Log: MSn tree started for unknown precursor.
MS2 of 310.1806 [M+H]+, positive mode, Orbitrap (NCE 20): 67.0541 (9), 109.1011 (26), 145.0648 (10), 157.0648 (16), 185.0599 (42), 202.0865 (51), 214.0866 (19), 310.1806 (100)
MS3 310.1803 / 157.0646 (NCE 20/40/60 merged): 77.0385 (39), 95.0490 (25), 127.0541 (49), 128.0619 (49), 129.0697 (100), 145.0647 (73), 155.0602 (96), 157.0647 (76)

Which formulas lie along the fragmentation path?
C20H24NO2+, minus C9H15NO gives C11H9O+
Which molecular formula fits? C20H23NO2. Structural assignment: C1C=C(CCNC(=O)COc2ccc3ccccc3c2)CCC1.
